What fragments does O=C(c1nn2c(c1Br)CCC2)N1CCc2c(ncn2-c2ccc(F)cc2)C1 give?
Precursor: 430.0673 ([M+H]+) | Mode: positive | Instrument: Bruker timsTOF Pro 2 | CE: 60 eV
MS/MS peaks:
#M/Z|relative abundance|Ion
78.0467|9|
111.0479|5|
127.0545|5|
135.0482|4|
146.0530|7|
147.0606|11|
154.0657|11|C11H8N+
156.9288|7|
173.0644|7|C11H8FN+
174.0718|53|C11H9FN+
184.0570|15|C12H7FN+
185.0631|10|C12H8FN+
189.0820|15|C11H10FN2+
200.0755|27|C12H9FN2+
201.0826|46|C12H10FN2+
212.9660|100|C7H6BrN2O+
CCS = 197.1
